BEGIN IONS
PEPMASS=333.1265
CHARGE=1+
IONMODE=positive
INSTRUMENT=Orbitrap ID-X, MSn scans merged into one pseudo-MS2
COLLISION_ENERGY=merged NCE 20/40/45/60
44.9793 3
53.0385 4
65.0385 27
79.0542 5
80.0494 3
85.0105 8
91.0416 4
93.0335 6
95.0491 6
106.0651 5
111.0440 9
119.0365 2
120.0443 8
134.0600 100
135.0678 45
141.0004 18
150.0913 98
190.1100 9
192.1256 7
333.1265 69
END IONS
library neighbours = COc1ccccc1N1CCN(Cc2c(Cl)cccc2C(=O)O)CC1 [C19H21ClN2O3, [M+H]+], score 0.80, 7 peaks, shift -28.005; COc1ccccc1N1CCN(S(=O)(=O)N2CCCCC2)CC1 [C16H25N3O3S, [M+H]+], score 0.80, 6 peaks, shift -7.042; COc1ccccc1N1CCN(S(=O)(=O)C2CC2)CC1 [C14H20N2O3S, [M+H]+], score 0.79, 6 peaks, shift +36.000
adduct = [M+H]+
formula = C17H20N2O3S
smiles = COc1ccccc1N1CCN(Cc2ccsc2C(=O)O)CC1
